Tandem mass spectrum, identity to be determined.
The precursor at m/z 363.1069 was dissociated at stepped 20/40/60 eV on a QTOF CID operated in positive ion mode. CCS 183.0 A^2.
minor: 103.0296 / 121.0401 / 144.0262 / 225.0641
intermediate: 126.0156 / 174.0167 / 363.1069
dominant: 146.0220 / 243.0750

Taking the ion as [M+H]+, the neutral mass is 363.1069 - 1.0073 = 362.0996 Da.
Accurate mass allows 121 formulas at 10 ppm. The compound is C17H13F3N4O2 (+1.6 ppm, 12 rings plus double bonds).
Consistent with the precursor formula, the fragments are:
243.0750 C11H10F3N2O+, loss of C6H4N2O
225.0641 C11H8F3N2+, loss of C6H6N2O2
174.0167 C7H3F3NO+, loss of C10H11N3O
146.0220 C6H3F3N+, loss of C11H11N3O2
121.0401 C6H5N2O+, loss of C11H9F3N2O
The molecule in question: 6-({1-[6-(trifluoromethyl)pyridine-2-carbonyl]pyrrolidin-3-yl}oxy)pyridine-3-carbonitrile (C17H13F3N4O2), SMILES N#Cc1ccc(OC2CCN(C(=O)c3cccc(C(F)(F)F)n3)C2)nc1.
